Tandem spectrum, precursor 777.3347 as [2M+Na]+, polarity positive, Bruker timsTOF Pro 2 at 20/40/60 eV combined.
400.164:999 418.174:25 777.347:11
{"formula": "C22H23N3O3", "fragments": "400.164 C22H23N3NaO3+", "rdbe": "13"}
